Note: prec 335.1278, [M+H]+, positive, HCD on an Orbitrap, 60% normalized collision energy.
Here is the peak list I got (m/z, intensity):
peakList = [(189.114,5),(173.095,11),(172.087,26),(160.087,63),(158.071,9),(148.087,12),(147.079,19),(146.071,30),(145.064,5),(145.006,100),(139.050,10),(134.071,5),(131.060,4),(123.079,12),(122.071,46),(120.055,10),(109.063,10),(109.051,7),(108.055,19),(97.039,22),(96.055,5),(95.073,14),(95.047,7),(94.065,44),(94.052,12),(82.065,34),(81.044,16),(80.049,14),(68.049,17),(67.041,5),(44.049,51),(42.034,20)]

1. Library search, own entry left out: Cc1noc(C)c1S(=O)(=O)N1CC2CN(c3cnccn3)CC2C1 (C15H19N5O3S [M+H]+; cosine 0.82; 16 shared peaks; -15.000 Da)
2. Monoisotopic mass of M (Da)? 334.1212
3. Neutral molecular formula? C14H18N6O2S
4. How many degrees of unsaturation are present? 9
5. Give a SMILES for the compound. c1nccnc1N1CC2CN(S(=O)(=O)c3cnn(C)c3)CC2C1
